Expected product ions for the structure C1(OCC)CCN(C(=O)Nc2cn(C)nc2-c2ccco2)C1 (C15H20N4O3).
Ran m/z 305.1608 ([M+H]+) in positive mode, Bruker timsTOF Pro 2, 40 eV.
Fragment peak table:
above 30% of base peak	70.065 [C4H8N+], 86.024, 93.045 [C5H5N2+], 114.055 [C5H8NO2+], 116.108 [C6H14NO+], 121.040 [C6H5N2O+], 162.067 [C8H8N3O+], 190.061 [C9H8N3O2+]
5-30%	68.051 [C4H6N+], 71.049 [C4H7O+], 80.050 [C5H6N+], 96.044 [C5H6NO+], 119.061 [C7H7N2+], 134.072 [C7H8N3+], 135.056 [C7H7N2O+], 136.051 [C6H6N3O+], 142.087 [C7H12NO2+], 145.040 [C8H5N2O+], 146.072 [C8H8N3+]
below 5%	78.033 [C5H4N+]
